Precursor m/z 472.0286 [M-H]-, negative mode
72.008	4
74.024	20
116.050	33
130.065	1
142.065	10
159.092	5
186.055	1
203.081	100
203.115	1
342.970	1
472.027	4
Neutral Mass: 473.0368
Formula: C22H17Cl2N3O3S
Fragments: 203.081 C11H11N2O2-; 116.050 C8H6N-; 74.024 C2H4NO2-
Groups: carboxylic acid; amide; benzene ring; indole; thiazole; aryl chloride
Smiles: c1sc(-c2c(Cl)cccc2Cl)nc1CC(=O)NC(Cc1c[nH]c2ccccc12)C(=O)O
Instrument: Orbitrap ID-X
Collision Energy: stepped or merged NCE 20/30/60
